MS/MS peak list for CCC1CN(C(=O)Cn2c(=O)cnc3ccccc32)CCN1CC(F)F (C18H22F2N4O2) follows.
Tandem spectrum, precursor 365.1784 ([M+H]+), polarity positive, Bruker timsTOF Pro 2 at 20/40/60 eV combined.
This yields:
104.0503; 5 | 108.0628; 5 = C4H8F2N+ | 131.0612; 100 = C5H8FN2O+ | 159.0563; 38 | 179.1365; 54 = C8H17F2N2+ | 187.0515; 85 = C10H7N2O2+ | 365.1792; 5 = C18H23F2N4O2+
